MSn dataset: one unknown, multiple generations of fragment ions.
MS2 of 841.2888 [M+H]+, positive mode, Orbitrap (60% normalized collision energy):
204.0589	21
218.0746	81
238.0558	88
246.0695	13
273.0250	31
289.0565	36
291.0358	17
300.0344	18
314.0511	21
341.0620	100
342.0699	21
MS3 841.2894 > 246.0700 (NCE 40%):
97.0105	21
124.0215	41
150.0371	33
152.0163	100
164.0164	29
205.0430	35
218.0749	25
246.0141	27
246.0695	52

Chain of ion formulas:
C42H46ClN8O7S+ -(C30H34ClN5O6)-> C12H12N3OS+
1. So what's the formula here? C42H45ClN8O7S
2. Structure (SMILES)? Cc1sc2c(c1C)C(c1ccc(Cl)cc1)=NC(CC(=O)NCCCCCCCCNC(=O)COc1cccc3c1C(=O)N(C1CCC(=O)NC1=O)C3=O)c1nnc(C)n1-2
3. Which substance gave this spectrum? dBET6
